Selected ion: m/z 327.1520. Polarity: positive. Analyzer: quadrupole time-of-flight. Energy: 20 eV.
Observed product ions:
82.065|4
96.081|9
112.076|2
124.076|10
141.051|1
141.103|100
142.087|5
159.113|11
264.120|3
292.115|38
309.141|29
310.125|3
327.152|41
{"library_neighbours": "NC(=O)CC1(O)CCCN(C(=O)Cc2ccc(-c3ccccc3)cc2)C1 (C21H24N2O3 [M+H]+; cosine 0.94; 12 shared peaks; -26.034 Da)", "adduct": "[M+H]+", "candidate_formulas": "C16H20F2N2O3 (+1.6 ppm), C10H22N4O8 (+2.9 ppm), C12H19FN8S (+3.0 ppm), C15H28Cl2O3 (+9.7 ppm); 43 CHNOPSFCl formulas within 10 ppm", "formula": "C16H20F2N2O3", "fragments": "310.125 C16H18F2NO3+; 309.141 C16H19F2N2O2+; 292.115 C16H16F2NO2+; 159.113 C7H15N2O2+; 142.087 C7H12NO2+; 141.103 C7H13N2O+; 96.081 C6H10N+; 82.065 C5H8N+", "smiles": "C(Cc1ccc(F)cc1F)C(=O)N1CCCC(O)(CC(N)=O)C1", "name": "2-{1-[3-(2,4-difluorophenyl)propanoyl]-3-hydroxypiperidin-3-yl}acetamide"}
